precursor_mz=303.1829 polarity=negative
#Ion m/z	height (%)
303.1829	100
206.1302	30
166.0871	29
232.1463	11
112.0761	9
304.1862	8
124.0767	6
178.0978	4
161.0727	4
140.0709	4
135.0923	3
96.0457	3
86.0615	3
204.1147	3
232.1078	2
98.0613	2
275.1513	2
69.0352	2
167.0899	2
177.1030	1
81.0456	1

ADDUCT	[M-H]-
NEUTRAL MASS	304.1899
FORMULA	C16H24N4O2
FRAGMENTS	232.1463 C13H18N3O-; 206.1302 C11H16N3O-; 166.0871 C9H12NO2-
GROUPS	amide, lactam, pyrazole
SMILES	C=C(C)CNC(=O)C1CCC(=O)N(CC)C1c1cnn(C)c1
INSTRUMENT	Bruker timsTOF Pro 2
COLLISION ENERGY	20/40/60 eV combined
CCS	176.3
